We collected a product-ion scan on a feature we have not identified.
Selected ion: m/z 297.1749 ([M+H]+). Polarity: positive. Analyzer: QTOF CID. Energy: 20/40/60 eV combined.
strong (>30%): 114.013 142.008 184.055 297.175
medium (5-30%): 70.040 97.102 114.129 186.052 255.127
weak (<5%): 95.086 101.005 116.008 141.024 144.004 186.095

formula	C14H24N4OS
smiles	CC(C)n1cnnc1SCC(=O)NCC1CCCCC1
